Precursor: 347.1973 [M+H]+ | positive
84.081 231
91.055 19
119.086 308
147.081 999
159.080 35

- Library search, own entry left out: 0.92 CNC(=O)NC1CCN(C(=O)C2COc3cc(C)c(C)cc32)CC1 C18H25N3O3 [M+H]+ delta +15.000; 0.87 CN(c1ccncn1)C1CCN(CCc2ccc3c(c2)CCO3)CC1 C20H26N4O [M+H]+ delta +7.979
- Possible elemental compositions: C19H26N2O4 (+2.2 ppm), C17H31O5P (-2.6 ppm), C18H29F2O2P (+7.8 ppm); 39 CHNOPSFCl formulas within 10 ppm
- What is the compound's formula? C19H26N2O4
- Proposed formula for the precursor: C19H27N2O4+
- Contained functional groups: carboxylic acid; amide; tertiary amine; benzene ring; piperidine
- Canonical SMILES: Cc1cc2c(cc1C)C(C(=O)N1CCC(N(C)CC(=O)O)CC1)CO2
- Name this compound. 2-{[1-(5,6-dimethyl-2,3-dihydro-1-benzofuran-3-carbonyl)piperidin-4-yl](methyl)amino}acetic acid
- MS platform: Bruker timsTOF Pro 2
- Energy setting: 40 eV
- Collision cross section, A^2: 180.0
